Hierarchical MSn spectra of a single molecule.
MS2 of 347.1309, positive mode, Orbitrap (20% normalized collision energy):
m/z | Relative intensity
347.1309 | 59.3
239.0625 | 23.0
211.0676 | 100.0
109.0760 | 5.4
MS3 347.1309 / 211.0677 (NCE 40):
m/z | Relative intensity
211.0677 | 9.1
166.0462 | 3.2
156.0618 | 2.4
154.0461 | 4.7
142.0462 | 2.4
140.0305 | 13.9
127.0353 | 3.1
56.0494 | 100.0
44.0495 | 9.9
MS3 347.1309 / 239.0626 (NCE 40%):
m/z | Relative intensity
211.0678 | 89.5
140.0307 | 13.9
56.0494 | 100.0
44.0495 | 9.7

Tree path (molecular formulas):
C17H17F2N4O2+, minus C7H8N2O gives C10H9F2N2O+
C17H17F2N4O2+, minus C6H8N2 gives C11H9F2N2O2+
ADDUCT: [M+H]+
FORMULA: C17H16F2N4O2
SMILES: Fc1cc(N2CCN(CC(=O)Nc3cc(C)ccn3)C2=O)ccc1F
